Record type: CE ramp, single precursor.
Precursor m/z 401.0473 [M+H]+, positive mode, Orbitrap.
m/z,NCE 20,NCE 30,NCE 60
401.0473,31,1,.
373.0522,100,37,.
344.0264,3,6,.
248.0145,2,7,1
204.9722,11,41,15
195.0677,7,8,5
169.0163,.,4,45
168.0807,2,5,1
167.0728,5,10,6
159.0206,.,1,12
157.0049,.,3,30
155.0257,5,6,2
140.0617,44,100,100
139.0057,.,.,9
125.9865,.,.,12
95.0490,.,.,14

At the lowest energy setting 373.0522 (C14H15ClFN4O3S+) is the base peak; at the highest, 140.0617 (C6H7FN3+) is.
fragments	373.0522 C14H15ClFN4O3S+, 204.9722 C7H6ClO3S+, 140.0617 C6H7FN3+
formula	C15H14ClFN4O4S
smiles	COc1ccc(S(=O)(=O)N2CCN(c3ncc(F)cn3)C(=O)C2)cc1Cl
